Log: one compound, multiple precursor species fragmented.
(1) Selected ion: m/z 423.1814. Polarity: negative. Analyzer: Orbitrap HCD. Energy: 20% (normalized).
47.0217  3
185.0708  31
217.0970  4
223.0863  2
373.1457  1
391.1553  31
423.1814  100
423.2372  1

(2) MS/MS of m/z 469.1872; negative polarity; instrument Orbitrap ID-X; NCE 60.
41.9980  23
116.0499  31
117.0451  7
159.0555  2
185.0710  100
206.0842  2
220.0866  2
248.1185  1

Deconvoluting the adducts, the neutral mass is 424.1887 from 423.1814 as [M-H]-; 424.1890 from 469.1872 as [M+HCOO]-.
What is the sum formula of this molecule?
C26H24N4O2
Fragment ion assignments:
from the [M-H]- precursor, 391.1553 C25H19N4O-; 217.0970 C12H13N2O2-; 185.0708 C11H9N2O-
Any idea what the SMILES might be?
COCCn1c(C(=O)NC(c2ccccc2)c2nc3ccccc3[nH]2)cc2ccccc21
Molecule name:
N-[1H-benzimidazol-2-yl(phenyl)methyl]-1-(2-methoxyethyl)-1H-indole-2-carboxamide
